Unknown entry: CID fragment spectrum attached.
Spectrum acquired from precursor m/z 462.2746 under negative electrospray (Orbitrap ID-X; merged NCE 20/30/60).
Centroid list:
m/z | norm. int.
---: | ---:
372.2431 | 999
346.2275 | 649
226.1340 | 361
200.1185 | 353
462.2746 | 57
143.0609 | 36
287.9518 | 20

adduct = [M-H]-
neutral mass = 463.2835
precursor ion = C28H36N3O3-
formula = C28H37N3O3
rdbe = 12
class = Benzimidazoles
smiles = CCOCCn1c(C2CCN(CCc3ccc(C(C)(C)C(=O)O)cc3)CC2)nc2ccccc21
name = Bilastine
